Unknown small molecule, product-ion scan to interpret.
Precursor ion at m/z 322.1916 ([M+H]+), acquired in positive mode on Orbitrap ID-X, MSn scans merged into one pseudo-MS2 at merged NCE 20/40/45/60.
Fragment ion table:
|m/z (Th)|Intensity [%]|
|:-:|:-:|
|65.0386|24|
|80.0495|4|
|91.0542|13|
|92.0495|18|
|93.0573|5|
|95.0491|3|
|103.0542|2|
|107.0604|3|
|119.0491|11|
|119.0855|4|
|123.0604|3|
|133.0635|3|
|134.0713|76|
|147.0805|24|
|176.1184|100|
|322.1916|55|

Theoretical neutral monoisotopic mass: 321.1841. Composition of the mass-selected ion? C20H24N3O+. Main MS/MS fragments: 176.1184 C10H14N3+; 147.0805 C10H11O+; 134.0713 C7H8N3+; 92.0495 C6H6N+; 65.0386 C5H5+. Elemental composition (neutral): C20H23N3O. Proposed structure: C=CCc1cccc(CNc2nc3ccccc3n2CCC)c1O.
